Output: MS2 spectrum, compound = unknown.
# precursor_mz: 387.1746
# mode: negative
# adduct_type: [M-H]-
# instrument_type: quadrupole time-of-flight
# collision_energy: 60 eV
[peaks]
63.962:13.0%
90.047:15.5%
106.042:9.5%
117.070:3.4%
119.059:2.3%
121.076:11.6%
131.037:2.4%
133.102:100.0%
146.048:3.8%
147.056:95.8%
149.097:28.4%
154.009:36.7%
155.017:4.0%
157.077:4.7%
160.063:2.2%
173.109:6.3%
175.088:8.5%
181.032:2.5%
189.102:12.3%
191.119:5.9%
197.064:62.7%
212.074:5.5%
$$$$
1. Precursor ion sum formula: C21H27N2O3S-
2. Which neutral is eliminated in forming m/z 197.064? C11H14N2O
3. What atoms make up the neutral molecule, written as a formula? C21H28N2O3S
4. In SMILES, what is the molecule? CCCC(=O)Nc1cccc(NS(=O)(=O)c2ccc(CC(C)C)cc2)c1C
